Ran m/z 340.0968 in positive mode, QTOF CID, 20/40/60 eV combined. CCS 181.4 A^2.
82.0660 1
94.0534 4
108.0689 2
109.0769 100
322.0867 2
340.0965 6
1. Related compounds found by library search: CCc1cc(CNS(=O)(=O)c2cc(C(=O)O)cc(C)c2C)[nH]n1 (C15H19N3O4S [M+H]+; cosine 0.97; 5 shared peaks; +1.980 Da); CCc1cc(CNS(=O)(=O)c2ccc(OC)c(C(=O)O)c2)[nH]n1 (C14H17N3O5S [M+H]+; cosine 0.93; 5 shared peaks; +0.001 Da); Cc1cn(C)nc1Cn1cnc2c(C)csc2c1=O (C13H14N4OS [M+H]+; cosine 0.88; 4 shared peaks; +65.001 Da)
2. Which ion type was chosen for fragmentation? [M+H]+
3. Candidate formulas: C14H17N3O5S (+1.9 ppm), C12H11F6N5 (-6.9 ppm), C8H17ClF3N5O4 (-7.6 ppm), C17H19F2NS2 (-9.4 ppm); 86 CHNOPSFCl formulas within 10 ppm
4. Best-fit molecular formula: C14H17N3O5S
5. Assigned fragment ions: 109.0769 C6H9N2+, 94.0534 C5H6N2+
6. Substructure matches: carboxylic acid; methoxy; sulfonamide; benzene ring; pyrazole
7. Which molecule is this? 4-{[(3-ethyl-1H-pyrazol-5-yl)methyl]sulfamoyl}-2-methoxybenzoic acid
8. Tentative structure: CCc1cc(CNS(=O)(=O)c2ccc(C(=O)O)c(OC)c2)[nH]n1
